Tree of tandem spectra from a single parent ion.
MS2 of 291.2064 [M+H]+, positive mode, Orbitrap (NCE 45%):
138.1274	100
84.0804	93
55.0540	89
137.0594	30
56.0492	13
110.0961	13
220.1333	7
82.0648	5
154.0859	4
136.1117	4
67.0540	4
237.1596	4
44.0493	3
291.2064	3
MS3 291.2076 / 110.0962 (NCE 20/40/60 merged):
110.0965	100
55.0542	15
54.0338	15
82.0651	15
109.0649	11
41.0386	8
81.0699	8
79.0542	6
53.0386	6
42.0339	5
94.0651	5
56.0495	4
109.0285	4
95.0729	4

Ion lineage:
C17H27N2O2+, minus C10H15NO2 gives C7H12N+
- Deduce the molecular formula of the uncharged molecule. C17H26N2O2
- Can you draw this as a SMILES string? CC(C)c1ccoc1C(=O)NC1CCN(CC2CC2)CC1
